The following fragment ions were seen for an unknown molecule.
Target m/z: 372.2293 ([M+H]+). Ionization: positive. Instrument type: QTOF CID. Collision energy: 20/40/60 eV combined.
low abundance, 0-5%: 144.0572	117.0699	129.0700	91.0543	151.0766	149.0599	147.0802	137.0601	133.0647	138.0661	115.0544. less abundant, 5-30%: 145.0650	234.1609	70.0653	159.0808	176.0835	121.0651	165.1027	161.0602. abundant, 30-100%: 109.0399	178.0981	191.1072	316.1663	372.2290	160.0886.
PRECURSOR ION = C21H30N3O3+
NEUTRAL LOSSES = C4H8 (butene) to 316.1663
DIAGNOSTIC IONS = 70.0653 = pyrrolinium (proline/pyrrolidine immonium)
FORMULA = C21H29N3O3
SMILES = COc1ccc(C2CCCN2C(=O)c2cc(C)n(C(C)(C)C)n2)cc1OC
